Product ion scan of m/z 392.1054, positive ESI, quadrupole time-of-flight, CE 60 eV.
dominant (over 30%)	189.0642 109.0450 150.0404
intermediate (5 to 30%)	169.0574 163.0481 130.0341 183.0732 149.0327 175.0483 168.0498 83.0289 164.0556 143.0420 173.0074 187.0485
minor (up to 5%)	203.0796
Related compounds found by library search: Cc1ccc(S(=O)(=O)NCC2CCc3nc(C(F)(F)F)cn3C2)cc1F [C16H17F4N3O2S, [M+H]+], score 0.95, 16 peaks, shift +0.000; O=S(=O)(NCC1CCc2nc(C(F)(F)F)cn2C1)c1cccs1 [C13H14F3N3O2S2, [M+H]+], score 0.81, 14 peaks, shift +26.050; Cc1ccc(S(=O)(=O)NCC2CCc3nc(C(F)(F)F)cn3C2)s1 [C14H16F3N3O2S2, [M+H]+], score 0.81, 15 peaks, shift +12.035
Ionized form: [M+H]+
Mass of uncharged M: 391.0978
Formula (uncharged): C16H17F4N3O2S
Precursor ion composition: C16H18F4N3O2S+
Determine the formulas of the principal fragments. 169.0574 C8H7F2N2+; 163.0481 C6H6F3N2+; 109.0450 C7H6F+
Suggested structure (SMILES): Cc1cc(F)cc(S(=O)(=O)NCC2CCc3nc(C(F)(F)F)cn3C2)c1
